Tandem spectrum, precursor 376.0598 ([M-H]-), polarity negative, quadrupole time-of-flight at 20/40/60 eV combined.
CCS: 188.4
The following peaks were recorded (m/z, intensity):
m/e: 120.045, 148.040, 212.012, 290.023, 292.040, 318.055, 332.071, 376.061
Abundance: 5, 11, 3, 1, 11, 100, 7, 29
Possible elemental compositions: C18H16ClNO6 (+1.2 ppm), C15H21FNO3PS2 (-3.6 ppm), C11H18F2NO9P (-4.4 ppm), C11H15N5O8S (+7.8 ppm), C20H12FN3O2S (+9.7 ppm); 153 CHNOPSFCl formulas within 10 ppm. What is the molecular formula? C18H16ClNO6. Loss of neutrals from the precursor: CO2 (carbon dioxide) to 332.071. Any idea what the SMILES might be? O=C(O)COc1cccc(CNC(=O)c2cc(Cl)c3c(c2)OCCO3)c1.
